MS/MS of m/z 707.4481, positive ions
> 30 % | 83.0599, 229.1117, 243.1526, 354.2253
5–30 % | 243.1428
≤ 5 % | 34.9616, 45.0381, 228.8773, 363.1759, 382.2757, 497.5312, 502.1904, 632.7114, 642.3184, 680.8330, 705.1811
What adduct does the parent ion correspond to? [2M+H]+. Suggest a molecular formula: C20H27N5O. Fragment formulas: 354.2253 C20H28N5O+, 83.0599 C4H7N2+. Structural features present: tertiary amine, urea, benzene ring, pyrrolidine, imidazole. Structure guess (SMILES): c1(CNC(=O)N2CCC3(CCN(Cc4ccccc4)C3)C2)cncn1C. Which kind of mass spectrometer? Bruker timsTOF Pro 2. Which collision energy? 60 eV. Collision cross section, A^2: 259.9.
